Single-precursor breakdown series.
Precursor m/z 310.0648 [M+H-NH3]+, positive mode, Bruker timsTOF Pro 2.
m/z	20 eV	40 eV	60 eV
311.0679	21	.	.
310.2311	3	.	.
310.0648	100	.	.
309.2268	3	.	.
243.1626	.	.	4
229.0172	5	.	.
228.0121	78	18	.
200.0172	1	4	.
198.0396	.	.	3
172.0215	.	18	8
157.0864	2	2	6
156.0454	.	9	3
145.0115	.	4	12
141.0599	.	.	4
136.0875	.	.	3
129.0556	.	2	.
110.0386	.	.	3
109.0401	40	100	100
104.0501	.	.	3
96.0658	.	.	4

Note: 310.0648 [C16H12N3O2S+] is the top peak at low CE, replaced by 109.0401 [C5H5N2O+] once the energy is high.
Fragments: 228.0121 C12H6NO2S+; 172.0215 C10H6NS+; 109.0401 C5H5N2O+
Formula: C16H14N4O2S
Smiles: Cn1nccc1C(=O)Nc1sc(-c2ccccc2)cc1C(N)=O
Name: N-(3-carbamoyl-5-phenylthiophen-2-yl)-1-methyl-1H-pyrazole-5-carboxamide
